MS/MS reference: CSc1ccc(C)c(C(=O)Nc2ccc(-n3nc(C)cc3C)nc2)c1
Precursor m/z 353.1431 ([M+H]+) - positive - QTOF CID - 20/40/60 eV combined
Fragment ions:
91.0544 -- 4 "C7H7+", 122.0188 -- 5 "C7H6S+", 123.0267 -- 12 "C7H7S+", 137.0423 -- 20 "C8H9S+"
150.0139 -- 4, 151.0218 -- 34 "C8H7OS+", 165.0376 -- 16 "C9H9OS+", 190.0980 -- 4
215.0932 -- 5 "C11H11N4O+", 297.0933 -- 3, 338.1198 -- 5 "C18H18N4OS+", 353.1444 -- 100 "C19H21N4OS+"
Ion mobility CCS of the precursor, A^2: 195.9
